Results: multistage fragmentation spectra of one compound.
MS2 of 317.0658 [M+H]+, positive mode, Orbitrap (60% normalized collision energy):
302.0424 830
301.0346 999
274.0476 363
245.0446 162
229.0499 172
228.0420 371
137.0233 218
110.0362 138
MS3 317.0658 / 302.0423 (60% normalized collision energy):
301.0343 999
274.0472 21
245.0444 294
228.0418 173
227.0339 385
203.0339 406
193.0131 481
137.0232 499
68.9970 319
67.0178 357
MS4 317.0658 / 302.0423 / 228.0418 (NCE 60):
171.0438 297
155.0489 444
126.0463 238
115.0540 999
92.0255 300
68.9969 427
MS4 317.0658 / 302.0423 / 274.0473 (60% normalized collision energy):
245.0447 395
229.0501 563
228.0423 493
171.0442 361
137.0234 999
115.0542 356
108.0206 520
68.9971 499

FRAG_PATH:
C16H13O7+, minus CH3 gives C15H10O7+, minus CO gives C14H10O6+
FORMULA: C16H12O7
CLASS: Phenylpropanoids and polyketides / Flavonoids
SMILES: O(C)c1cc(O)cc2oc(-c3ccc(O)c(O)c3)c(O)c(=O)c12
NAME: Azaleatin
